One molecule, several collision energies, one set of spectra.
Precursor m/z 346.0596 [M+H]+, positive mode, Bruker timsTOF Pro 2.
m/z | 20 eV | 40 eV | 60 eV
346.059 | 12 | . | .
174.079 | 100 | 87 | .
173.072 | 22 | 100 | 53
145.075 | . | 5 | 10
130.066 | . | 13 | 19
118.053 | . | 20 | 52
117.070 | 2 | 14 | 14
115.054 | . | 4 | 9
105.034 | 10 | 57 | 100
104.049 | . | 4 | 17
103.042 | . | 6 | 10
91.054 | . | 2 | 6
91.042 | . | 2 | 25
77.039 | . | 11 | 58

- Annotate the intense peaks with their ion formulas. 173.072 C10H9N2O+, 118.053 C7H6N2+, 77.039 C6H5+
- Determine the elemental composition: C16H12ClN3O4
- Proposed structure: CC(Oc1ccc([N+](=O)[O-])cc1Cl)c1nnc(-c2ccccc2)o1
